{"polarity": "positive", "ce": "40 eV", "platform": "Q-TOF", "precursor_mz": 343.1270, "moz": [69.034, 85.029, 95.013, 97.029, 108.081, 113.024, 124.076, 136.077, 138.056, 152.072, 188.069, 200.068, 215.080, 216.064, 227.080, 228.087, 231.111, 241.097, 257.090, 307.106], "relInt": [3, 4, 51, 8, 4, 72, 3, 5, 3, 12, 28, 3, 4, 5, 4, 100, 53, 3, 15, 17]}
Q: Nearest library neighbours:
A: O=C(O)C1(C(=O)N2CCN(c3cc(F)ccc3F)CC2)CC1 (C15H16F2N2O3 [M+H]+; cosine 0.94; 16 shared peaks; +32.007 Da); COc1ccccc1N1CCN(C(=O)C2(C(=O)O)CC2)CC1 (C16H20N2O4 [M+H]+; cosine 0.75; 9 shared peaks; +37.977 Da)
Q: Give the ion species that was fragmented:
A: [M+H]+
Q: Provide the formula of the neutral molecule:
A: C16H17F3N2O3
Q: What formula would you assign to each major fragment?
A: 307.106 C16H14F3N2O+, 257.090 C12H12F3N2O+, 231.111 C11H14F3N2+, 215.080 C10H10F3N2+, 188.069 C9H9F3N+, 113.024 C5H5O3+, 108.081 C7H10N+, 85.029 C4H5O2+
Q: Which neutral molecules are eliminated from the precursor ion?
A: H4O2 (two waters) to 307.106
Q: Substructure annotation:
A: carboxylic acid, amide, aniline nitrogen, benzene ring, piperazine, trifluoromethyl
Q: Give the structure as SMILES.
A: O=C(O)C1(C(=O)N2CCN(c3ccc(C(F)(F)F)cc3)CC2)CC1
